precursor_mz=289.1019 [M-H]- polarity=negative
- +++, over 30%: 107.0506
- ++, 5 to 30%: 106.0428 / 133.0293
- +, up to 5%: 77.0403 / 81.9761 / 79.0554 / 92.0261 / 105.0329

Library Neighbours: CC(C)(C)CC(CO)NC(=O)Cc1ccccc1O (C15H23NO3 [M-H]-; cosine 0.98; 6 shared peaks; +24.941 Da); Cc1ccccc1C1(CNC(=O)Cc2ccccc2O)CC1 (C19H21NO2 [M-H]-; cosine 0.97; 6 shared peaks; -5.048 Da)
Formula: C15H18N2O2S
Fragments: 133.0293 C8H5O2-, 107.0506 C7H7O-, 106.0428 C7H6O-, 77.0403 C6H5-
Smiles: C(C(=O)NC(CC)c1ncc(C)s1)c1ccccc1O
Instrument: Bruker timsTOF Pro 2
Collision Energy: 60 eV
Ccs: 167.9
